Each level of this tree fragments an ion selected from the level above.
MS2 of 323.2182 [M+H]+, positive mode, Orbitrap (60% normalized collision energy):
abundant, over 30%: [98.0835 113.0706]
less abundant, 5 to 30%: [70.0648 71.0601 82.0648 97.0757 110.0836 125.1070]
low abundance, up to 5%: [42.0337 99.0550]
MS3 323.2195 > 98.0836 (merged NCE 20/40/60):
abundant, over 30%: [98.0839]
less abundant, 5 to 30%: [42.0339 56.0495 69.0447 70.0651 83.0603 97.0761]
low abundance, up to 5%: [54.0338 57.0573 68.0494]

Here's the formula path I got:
C15H27N6O2+ -(C10H17N4O2)-> C5H10N2+
{"formula": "C15H26N6O2", "smiles": "CC(C)c1nc(CN2CCN(CCN3CCNC3=O)CC2)no1"}
